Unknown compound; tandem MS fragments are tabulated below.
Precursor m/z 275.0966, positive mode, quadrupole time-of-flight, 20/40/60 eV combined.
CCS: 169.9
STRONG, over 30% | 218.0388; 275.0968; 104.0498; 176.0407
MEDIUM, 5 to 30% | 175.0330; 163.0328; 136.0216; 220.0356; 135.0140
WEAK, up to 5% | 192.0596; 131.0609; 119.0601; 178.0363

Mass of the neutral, [M+H]+ basis: 275.0966 - 1.0073 = 274.0893 Da
There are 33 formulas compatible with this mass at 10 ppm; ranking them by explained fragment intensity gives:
C13H14N4OS +1.8 ppm, 95%
C12H16ClFN2O2 +3.2 ppm, 88%
C11H16FN2O3P +3.9 ppm, 85%
Most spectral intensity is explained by C13H14N4OS; it sits at +1.8 ppm with RDBE 9.
Main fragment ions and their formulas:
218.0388 C10H8N3OS+, loss of C3H7N
192.0596 C9H10N3S+, loss of C4H5NO
176.0407 C9H8N2S+, loss of C4H7N2O
175.0330 C9H7N2S+, loss of C4H8N2O
163.0328 C8H7N2S+, loss of C5H8N2O
Fragment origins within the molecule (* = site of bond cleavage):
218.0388 *C(=O)NCc1nc(-c2ccncc2)cs1
192.0596 *NCc1nc(-c2ccncc2)cs1
176.0407 *Cc1nc(-c2ccncc2)cs1
175.0330 *Cc1nc(-c2ccncc2)cs1
Matched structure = 3-cyclopropyl-1-{[4-(pyridin-4-yl)-1,3-thiazol-2-yl]methyl}urea, C13H14N4OS, O=C(NCc1nc(-c2ccncc2)cs1)NC1CC1
